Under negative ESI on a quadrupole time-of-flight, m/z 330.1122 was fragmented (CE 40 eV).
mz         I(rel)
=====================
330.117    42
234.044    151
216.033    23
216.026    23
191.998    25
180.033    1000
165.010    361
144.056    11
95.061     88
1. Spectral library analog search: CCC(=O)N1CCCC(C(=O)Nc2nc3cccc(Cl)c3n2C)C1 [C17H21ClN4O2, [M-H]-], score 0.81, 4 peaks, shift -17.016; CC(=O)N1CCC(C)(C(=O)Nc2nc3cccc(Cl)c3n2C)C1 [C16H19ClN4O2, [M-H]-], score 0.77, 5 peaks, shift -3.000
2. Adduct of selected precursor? [M-H]-
3. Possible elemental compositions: C16H18ClN5O (-1.5 ppm), C14H23ClN3O2P (-6.5 ppm), C16H23ClFNOS (+6.6 ppm); 56 CHNOPSFCl formulas within 10 ppm
4. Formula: C16H18ClN5O
5. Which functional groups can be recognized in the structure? amide, benzene ring, imidazole, pyrazole, aryl chloride
6. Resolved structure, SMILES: Cc1cc(C)n(C(C)C(=O)Nc2nc3cccc(Cl)c3n2C)n1
